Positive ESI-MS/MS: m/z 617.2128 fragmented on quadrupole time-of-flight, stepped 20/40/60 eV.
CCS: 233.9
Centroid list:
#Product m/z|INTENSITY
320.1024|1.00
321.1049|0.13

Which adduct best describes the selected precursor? [2M+Na]+. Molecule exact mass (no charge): 297.1113. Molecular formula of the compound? C16H15N3O3.
